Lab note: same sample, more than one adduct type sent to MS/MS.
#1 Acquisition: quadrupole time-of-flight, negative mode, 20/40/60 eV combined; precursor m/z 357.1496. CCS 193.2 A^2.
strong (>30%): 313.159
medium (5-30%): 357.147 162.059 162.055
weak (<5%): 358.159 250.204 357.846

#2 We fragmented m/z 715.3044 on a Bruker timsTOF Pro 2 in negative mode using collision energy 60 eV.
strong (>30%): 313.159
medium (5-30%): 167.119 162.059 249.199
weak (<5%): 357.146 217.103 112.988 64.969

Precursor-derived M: 358.1569 from 357.1496 as [M-H]-, 358.1558 from 715.3044 as [2M-H]-.
Which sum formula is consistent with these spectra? C16H26N2O5S
Q: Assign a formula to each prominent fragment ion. from the [2M-H]- precursor, 313.159 C15H25N2O3S-, 162.059 C6H12NO2S-
Output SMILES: CCC1C(C(=O)O)CCN1S(=O)(=O)C1CN(C(=O)C2CCCC2)C1
